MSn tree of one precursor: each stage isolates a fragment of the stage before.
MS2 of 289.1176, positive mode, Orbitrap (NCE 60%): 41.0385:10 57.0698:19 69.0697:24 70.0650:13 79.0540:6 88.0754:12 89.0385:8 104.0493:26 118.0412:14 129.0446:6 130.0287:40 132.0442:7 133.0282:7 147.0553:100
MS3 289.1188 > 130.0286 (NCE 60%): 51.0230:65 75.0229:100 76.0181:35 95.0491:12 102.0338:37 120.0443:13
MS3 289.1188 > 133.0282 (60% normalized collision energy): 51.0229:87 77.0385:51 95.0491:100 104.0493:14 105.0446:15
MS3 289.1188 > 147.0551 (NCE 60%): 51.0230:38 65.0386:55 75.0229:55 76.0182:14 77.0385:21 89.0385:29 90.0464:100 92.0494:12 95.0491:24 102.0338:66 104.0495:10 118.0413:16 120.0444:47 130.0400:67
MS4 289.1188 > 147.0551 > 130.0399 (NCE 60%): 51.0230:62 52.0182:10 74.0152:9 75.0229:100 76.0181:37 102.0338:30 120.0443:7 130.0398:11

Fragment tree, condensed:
C15H17N2O4+ -(C7H13NO3)-> C8H4NO+
C15H17N2O4+ -(C7H12N2O2)-> C8H5O2+
C15H17N2O4+ -(C7H10O3)-> C8H7N2O+
Question: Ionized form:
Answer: [M+H-H2O]+
Question: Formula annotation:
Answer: C15H18N2O5
Question: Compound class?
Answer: Benzene and substituted derivatives / Benzoic acids and derivatives
Question: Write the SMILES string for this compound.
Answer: O=C(O)CCCCCC(=O)NN=Cc1ccccc1C(=O)O
Question: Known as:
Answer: IDE1
